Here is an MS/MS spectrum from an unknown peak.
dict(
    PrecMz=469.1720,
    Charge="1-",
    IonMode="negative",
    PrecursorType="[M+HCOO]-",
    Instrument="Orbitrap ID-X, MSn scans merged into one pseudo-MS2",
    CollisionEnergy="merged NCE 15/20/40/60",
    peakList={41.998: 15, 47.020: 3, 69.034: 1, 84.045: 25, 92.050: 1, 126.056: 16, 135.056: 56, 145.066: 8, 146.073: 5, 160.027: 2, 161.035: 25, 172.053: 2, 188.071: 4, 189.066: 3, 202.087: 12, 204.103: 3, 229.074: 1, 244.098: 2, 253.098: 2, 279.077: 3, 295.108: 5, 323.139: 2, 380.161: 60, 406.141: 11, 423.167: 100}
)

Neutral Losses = CH2O2 (formic acid from the adduct) to 423.167
Formula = C22H24N4O5
Smiles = COc1ccc(C2C(C(=O)Nc3cccc(C(=O)NC(N)=O)c3)CCC(=O)N2C)cc1
